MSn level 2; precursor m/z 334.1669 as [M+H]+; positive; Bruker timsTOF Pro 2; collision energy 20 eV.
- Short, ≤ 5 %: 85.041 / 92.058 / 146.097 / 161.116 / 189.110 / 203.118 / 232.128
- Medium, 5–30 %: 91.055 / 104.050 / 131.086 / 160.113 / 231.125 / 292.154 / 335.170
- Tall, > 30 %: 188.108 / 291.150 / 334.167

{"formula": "C19H19N5O", "smiles": "CC1(c2ccccc2)CN(C(=O)Cn2nnnc2-c2ccccc2)C1", "name": "1-(3-methyl-3-phenylazetidin-1-yl)-2-(5-phenyl-1H-1,2,3,4-tetrazol-1-yl)ethan-1-one"}
